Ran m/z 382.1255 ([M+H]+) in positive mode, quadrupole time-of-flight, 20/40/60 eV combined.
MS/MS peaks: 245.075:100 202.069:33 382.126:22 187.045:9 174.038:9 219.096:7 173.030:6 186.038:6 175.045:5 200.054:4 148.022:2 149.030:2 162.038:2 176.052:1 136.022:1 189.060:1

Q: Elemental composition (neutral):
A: C17H23N3O3S2
Q: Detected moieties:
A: urea; benzene ring; piperidine; thiazole
Q: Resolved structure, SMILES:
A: O=C(NC(C)CS(C)(=O)=O)N1CCC(c2nc3ccccc3s2)CC1
